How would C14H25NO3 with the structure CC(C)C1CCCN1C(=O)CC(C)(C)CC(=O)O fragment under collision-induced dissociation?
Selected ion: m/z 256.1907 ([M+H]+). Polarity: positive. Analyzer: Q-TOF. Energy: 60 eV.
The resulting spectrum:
83.049=100 [C5H7O+]; 84.081=61 [C5H10N+]; 98.097=59 [C6H12N+]; 112.112=17 [C7H14N+]; 97.065=16 [C6H9O+]; 95.086=15 [C7H11+]; 114.091=10 [C6H12NO+]; 98.061=9 [C5H8NO+]
